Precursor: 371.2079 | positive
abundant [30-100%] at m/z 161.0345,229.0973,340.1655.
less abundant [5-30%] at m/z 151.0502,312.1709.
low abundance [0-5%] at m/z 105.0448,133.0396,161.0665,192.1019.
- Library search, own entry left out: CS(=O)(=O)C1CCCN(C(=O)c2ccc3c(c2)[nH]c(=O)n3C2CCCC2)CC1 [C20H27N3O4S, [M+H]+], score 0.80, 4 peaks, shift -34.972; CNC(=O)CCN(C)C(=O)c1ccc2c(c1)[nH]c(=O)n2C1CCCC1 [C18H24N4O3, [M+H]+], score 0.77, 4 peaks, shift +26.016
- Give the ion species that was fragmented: [M+H]+
- what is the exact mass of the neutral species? 370.2005
- what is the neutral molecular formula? C20H26N4O3
- Assign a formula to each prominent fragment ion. 340.1655 C19H22N3O3+, 312.1709 C18H22N3O2+, 229.0973 C13H13N2O2+, 161.0345 C8H5N2O2+, 151.0502 C7H7N2O2+
- SMILES: CNC(=O)C1CCCCN1C(=O)c1ccc2c(c1)[nH]c(=O)n2C1CCCC1
- Instrument: Orbitrap ID-X
- CE: merged NCE 15/20/60
